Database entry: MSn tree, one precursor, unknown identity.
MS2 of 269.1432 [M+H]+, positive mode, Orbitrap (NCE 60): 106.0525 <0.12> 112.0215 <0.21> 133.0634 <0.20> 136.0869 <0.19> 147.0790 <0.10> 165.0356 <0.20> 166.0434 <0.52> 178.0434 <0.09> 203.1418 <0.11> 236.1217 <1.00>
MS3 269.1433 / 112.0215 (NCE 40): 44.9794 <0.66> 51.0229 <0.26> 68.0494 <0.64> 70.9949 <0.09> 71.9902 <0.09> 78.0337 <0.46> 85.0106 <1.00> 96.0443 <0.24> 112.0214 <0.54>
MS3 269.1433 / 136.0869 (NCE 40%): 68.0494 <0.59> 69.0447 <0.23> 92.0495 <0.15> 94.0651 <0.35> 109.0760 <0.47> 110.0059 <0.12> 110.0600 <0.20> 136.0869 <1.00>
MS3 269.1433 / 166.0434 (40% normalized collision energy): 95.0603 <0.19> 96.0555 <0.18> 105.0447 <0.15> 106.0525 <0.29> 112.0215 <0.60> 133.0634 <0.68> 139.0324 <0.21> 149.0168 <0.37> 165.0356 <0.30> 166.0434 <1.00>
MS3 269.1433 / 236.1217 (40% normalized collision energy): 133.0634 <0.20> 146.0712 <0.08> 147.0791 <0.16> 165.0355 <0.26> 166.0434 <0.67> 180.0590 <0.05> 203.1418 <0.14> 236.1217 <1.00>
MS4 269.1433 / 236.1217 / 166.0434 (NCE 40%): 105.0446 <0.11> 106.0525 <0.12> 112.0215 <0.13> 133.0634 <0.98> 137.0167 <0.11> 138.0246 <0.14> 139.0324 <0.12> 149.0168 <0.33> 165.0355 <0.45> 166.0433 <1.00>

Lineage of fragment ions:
C12H21N4OS+, minus C5H11NOS gives C7H10N3+
C12H21N4OS+, minus C5H13NO gives C7H8N3S+
C12H21N4OS+, minus H3NO gives C12H18N3S+, minus C5H10 gives C7H8N3S+
Question: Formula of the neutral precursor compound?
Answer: C12H20N4OS
Question: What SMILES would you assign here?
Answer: CC(C)CCNc1ncnc2c1S(=N)(=O)CCC2
